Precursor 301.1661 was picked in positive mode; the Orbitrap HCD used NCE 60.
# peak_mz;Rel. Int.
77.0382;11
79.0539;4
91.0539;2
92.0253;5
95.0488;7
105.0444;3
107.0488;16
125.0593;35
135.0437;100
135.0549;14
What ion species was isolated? [M+H]+. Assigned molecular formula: C16H20N4O2. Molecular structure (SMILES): COc1cccc(C(=O)N2CCn3c(nnc3C(C)C)C2)c1. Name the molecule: 7-(3-METHOXYBENZOYL)-3-(PROPAN-2-YL)-5H,6H,7H,8H-[1,2,4]TRIAZOLO[4,3-A]PYRAZINE.
